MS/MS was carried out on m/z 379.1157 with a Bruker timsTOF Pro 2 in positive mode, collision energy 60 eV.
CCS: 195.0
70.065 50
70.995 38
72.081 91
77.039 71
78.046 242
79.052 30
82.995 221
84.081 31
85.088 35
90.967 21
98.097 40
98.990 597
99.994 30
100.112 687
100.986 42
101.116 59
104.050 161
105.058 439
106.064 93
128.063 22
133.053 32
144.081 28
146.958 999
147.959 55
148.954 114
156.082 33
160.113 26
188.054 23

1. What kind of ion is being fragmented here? [M+H]+
2. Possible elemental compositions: C13H17F3N6O2S (-0.4 ppm), C18H22N2O3S2 (+3.3 ppm), C18H22F4S2 (-3.9 ppm); 146 CHNOPSFCl formulas within 10 ppm
3. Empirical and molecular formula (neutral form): C18H22N2O3S2
4. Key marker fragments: 77.039 = phenyl
5. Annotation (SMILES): C=C(C)CN(CC)C(=O)Cc1ccc(NS(=O)(=O)c2cccs2)cc1
